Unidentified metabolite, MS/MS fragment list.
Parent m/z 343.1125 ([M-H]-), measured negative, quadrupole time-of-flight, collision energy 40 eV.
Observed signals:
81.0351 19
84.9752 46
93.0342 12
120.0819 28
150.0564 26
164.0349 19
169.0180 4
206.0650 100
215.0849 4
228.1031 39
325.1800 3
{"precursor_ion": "C18H19N2O3S-", "formula": "C18H20N2O3S", "smiles": "C1SCC(C(=O)Nc2ccc(C)cc2C)N1C(=O)c1occc1C"}
